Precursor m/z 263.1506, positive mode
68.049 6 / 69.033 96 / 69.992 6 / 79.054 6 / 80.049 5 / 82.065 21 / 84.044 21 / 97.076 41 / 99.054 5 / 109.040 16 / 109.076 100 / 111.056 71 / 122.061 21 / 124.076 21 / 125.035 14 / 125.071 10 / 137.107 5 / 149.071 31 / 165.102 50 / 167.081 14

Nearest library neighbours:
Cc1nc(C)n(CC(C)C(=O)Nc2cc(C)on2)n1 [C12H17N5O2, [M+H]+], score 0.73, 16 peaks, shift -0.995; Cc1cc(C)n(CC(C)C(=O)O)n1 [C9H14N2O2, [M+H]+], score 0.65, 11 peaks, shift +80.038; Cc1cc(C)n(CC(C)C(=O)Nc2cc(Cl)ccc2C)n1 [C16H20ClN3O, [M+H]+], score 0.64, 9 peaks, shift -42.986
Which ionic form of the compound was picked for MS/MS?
[M+H]+
What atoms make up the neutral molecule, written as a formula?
C13H18N4O2
Predicted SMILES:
Cc1cc(C)n(CC(C)C(=O)Nc2cc(C)on2)n1
Instrument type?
Bruker timsTOF Pro 2
Collision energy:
40 eV
Collision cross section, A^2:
159.5
